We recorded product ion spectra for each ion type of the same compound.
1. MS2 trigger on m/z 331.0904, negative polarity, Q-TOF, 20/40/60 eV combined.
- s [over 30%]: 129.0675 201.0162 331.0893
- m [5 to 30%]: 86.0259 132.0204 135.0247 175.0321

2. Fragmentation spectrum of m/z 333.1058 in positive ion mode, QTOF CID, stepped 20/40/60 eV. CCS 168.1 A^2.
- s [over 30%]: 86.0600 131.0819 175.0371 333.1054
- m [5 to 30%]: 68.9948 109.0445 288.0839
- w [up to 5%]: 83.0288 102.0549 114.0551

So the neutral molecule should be 332.0977 from 331.0904 as [M-H]-; 332.0985 from 333.1058 as [M+H]+.
Formula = C14H15F3N2O4
Fragments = from the [M-H]- precursor, 135.0247 C8H4FO-, 132.0204 C6H3F3-, 129.0675 C5H9N2O2-, 86.0259 C3H4NO2-
Smiles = c1(CC(=O)N2CCOC(C(N)=O)C2)ccc(OC(F)(F)F)cc1
